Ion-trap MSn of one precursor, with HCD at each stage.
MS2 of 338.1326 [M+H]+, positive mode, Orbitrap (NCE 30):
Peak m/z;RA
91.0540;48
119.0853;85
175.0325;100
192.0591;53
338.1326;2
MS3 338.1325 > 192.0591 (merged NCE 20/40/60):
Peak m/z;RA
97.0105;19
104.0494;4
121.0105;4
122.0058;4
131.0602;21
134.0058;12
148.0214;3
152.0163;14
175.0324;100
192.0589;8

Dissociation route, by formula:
C19H20N3OS+ -(C10H10O)-> C9H10N3S+
Formula: C19H19N3OS
Smiles: c1cnc(CNC(=O)C(CC)c2ccccc2)c(-c2cccs2)n1
